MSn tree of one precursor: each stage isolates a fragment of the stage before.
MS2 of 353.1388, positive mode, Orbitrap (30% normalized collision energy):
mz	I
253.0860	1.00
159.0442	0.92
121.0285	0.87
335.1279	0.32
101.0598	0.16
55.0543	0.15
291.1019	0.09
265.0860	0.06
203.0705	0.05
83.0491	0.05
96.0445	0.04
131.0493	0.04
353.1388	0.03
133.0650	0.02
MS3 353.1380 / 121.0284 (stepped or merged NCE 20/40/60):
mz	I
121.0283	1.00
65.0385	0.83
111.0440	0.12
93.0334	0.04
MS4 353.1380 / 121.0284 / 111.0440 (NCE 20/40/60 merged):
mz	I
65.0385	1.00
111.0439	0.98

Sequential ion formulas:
C21H21O5+, minus C14H16O3 gives C7H5O2+
Adduct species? [M+H]+. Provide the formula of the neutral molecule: C21H20O5. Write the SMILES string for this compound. C#CCOc1ccc(C(=O)c2ccc(OCCCCC(=O)O)cc2)cc1.
